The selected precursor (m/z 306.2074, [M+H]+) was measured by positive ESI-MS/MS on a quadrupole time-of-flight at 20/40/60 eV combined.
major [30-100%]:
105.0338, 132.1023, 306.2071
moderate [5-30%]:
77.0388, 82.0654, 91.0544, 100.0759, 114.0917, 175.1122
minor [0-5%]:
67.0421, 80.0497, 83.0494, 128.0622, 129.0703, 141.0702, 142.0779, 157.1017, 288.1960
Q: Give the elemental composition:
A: C18H27NO3
Q: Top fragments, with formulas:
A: 288.1960 C18H26NO2+; 175.1122 C12H15O+; 157.1017 C12H13+; 132.1023 C6H14NO2+; 114.0917 C6H12NO+; 100.0759 C5H10NO+; 82.0654 C5H8N+; 77.0388 C6H5+
Q: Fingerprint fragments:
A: 77.0388 = phenyl
Q: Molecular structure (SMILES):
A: COC1CC(CO)N(C(=O)CCC(C)(C)c2ccccc2)C1
